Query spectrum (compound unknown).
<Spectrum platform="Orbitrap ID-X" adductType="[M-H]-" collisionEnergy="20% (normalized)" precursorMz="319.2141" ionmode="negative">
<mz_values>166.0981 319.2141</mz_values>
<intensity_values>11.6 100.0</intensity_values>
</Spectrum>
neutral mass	320.2212
precursor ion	C17H27N4O2-
fragments	166.0981 C8H12N3O-
formula	C17H28N4O2
rdbe	6
groups	amide
smiles	C(CCC1CCCC1)NC(=O)Cc1nc(C2CCOCC2)n[nH]1
name	N-(3-cyclopentylpropyl)-2-[5-(oxan-4-yl)-4H-1,2,4-triazol-3-yl]acetamide
